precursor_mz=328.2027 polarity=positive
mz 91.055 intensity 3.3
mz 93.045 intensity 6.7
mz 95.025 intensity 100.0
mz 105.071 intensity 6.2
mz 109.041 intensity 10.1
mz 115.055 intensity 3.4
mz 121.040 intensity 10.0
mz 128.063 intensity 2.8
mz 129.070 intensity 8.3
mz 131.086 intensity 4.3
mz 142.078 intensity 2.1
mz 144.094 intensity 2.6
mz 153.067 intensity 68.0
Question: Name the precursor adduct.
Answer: [M+H]+
Question: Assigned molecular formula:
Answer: C19H25N3O2
Question: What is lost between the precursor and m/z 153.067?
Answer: C12H17N
Question: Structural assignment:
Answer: COCCn1ccc(C(=O)N2CCC(C)(c3ccc(C)cc3)C2)n1
Question: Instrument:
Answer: Bruker timsTOF Pro 2
Question: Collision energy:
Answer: 60 eV
Question: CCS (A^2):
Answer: 183.8
